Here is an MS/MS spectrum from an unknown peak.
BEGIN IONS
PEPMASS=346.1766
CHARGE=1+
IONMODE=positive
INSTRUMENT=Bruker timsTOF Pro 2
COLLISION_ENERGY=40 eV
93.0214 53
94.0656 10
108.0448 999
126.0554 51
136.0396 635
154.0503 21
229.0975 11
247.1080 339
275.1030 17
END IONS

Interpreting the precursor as [M+H]+ gives M = 346.1766 - 1.0073, i.e. 345.1693 Da.
48 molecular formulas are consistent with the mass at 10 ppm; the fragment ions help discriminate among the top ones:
C11H23N9O2S -0.6 ppm, 100%
C18H23N3O4 +1.4 ppm, 100%
C16H28NO5P -3.4 ppm, 100%
C12H24N7O3P +4.3 ppm, 100%
C11H20FN9O3 +5.8 ppm, 100%
Tied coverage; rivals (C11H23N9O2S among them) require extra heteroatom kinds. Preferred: C18H23N3O4, +1.4 ppm, RDBE 9.
Interpretation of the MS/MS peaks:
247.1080 C13H15N2O3+, loss of C5H9NO
136.0396 C7H6NO2+, loss of C11H18N2O2
126.0554 C6H8NO2+, loss of C12H16N2O2
108.0448 C6H6NO+, loss of C12H18N2O3
93.0214 C5H3NO+, loss of C13H21N2O3
Suggested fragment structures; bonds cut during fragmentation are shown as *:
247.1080 *C1CC2OCCC2N1C(=O)c1cccc(OC)n1
136.0396 *C(=O)c1cccc(OC)n1
108.0448 *c1cccc(OC)n1
93.0214 *Oc1cccc(*)n1
This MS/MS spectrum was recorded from COc1cccc(C(=O)N2C(C(=O)N3CCCC3)CC3OCCC32)n1, which has the formula C18H23N3O4.
